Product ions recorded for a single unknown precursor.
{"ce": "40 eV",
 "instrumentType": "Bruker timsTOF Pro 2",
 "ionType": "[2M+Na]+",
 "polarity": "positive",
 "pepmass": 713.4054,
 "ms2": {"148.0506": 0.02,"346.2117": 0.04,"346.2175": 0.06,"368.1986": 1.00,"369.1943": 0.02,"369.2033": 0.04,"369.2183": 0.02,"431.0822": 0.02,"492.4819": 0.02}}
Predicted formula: C16H31N3O3S. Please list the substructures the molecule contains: amide; sulfone; tertiary amine; piperidine. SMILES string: C(C)(C)CN1CCC(NC(=O)CN(C)C2CCS(=O)(=O)C2)CC1. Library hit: 2-[(1,1-dioxo-1lambda6-thiolan-3-yl)(methyl)amino]-N-[1-(2-methylpropyl)piperidin-4-yl]acetamide.
